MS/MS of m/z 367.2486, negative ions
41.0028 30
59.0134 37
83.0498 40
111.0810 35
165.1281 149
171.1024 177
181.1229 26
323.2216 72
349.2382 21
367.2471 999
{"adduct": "[M-H]-", "candidate_formulas": "C21H36O5 (-1.1 ppm), C15H37N4O4P (+1.7 ppm), C22H40S2 (-3.4 ppm), C18H37FO6 (-4.2 ppm); 13 CHNOPSFCl formulas within 5 ppm", "formula": "C21H36O5", "groups": "carboxylic acid; alcohol", "smiles": "CCCCCC(C)(O)C=CC1C(O)CC(O)C1CC=CCCCC(=O)O", "name": "Carboprost", "instrument": "Orbitrap ID-X, MSn scans merged into one pseudo-MS2", "collision_energy": "stepped or merged NCE 15/20/40/45/60"}
